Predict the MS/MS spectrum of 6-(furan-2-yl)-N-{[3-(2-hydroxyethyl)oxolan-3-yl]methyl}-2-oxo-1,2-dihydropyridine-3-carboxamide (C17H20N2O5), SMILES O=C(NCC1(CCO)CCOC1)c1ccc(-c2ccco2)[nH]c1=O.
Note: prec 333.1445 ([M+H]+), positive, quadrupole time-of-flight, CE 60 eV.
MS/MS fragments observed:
Intense (30-100%): 188.035 [C10H6NO3+] 132.045 [C8H6NO+] 105.034 104.050 [C7H6N+] 77.039 [C6H5+]
Moderate (5-30%): 160.039 [C9H6NO2+] 120.008 [C6H2NO2+] 89.039
Ion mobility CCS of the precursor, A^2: 176.4
